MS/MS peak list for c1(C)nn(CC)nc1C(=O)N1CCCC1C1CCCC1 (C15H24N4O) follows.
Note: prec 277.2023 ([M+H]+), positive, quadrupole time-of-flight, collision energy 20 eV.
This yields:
strong (>30%): 138.0671 277.2025
medium (5-30%): 81.0704 155.0935 167.0935
weak (<5%): 123.1175
Ion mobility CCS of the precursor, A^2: 167.3
